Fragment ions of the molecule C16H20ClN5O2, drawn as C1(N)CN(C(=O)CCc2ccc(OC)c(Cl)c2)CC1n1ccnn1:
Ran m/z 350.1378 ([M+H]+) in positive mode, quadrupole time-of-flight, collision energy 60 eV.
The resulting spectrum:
+++ (>30%): 68.050 77.039 85.077 105.034 155.026
++ (5-30%): 83.061 97.076 134.074
+ (<5%): 70.041 84.069 91.055 103.054 126.103
Collision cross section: 171.2
